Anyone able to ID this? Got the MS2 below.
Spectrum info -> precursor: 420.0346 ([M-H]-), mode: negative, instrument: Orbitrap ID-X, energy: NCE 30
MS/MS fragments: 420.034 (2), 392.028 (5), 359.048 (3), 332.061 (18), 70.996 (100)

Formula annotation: C15H9F6N5OS. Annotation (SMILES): Cc1nnsc1C(=O)Nc1ccc(-n2nc(C(F)(F)F)cc2C(F)(F)F)cc1.
